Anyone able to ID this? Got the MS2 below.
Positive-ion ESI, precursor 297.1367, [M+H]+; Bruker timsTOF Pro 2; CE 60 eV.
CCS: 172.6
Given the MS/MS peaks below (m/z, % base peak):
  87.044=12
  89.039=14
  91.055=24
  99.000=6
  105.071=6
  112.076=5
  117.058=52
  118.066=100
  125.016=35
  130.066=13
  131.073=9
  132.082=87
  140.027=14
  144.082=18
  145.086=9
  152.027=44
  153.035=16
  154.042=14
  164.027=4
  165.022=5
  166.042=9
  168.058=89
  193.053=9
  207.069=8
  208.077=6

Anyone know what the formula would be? C15H21ClN2O2
Putative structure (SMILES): Cc1ccc(Cl)cc1N1CCN(CCCC(=O)O)CC1
